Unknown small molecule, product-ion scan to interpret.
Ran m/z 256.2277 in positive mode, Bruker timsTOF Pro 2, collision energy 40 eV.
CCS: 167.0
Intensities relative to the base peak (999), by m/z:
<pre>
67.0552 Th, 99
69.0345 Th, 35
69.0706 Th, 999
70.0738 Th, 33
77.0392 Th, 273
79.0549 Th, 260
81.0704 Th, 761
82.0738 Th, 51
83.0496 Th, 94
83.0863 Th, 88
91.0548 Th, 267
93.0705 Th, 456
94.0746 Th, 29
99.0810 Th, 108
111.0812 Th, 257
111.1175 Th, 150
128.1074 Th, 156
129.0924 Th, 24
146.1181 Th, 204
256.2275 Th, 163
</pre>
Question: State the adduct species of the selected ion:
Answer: [M+H]+
Question: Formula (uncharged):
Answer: C15H29NO2
Question: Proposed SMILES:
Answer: CC1CCC(NCC2(CCO)CCOC2)CC1C
